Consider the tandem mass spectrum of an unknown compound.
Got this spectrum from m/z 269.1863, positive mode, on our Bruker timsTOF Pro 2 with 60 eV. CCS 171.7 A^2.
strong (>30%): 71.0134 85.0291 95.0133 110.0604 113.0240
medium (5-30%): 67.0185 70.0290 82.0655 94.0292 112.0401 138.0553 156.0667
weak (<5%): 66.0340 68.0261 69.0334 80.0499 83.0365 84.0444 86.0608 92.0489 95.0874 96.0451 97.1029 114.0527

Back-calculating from [M+H]+, 269.1863 - 1.0073 yields a neutral mass of 268.1790 Da.
Mass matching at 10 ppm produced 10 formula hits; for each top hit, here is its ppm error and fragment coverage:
C14H24N2O3 +1.2 ppm, 99%
C7H24N8OS -1.3 ppm, 6%
C12H26F2N2S +2.0 ppm, 9%
C9H25ClN6O +4.4 ppm, 34%
C12H21FN6 -8.0 ppm, 29%
Fragment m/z 85.0291 (C4H5O2+) is derivable from C14H24N2O3 only; C9H25ClN6O lacks the atoms for it.
Note: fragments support C14H24N2O3 best. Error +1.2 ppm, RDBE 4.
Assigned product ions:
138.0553 C7H8NO2+, loss of C7H17NO
113.0240 C5H5O3+, loss of C9H20N2
112.0401 C5H6NO2+, loss of C9H19NO
110.0604 C6H8NO+, loss of C8H17NO2
95.0133 C5H3O2+, loss of C9H22N2O
94.0292 C5H4NO+, loss of C9H21NO2
85.0291 C4H5O2+, loss of C10H20N2O
71.0134 C3H3O2+, loss of C11H22N2O
70.0290 C3H4NO+, loss of C11H21NO2
Cleavage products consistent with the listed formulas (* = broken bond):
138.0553 *CCNC(=O)C1CC1C(*)=O
113.0240 *C(=O)C1CC1C(=O)O
112.0401 *NC(=O)C1CC1C(*)=O
110.0604 *CCNC(=O)C1CC1*
Solution: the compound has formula C14H24N2O3 and SMILES O=C(O)C1CC1C(=O)NCCNC1CCCCCC1.
